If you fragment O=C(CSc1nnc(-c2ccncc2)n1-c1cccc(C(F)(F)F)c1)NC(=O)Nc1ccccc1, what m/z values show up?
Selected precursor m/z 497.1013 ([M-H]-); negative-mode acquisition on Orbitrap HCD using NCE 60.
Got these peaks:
57.9750 100
145.0258 56
185.0318 56
289.0687 24
114.9963 17
160.0616 16
321.0406 11
41.9979 8
103.0292 7
170.0460 7
58.0292 5
304.0789 5
176.0150 4
72.9747 4
87.9855 3
111.9968 3
176.9977 3
262.0580 3
229.0041 2
142.0399 2
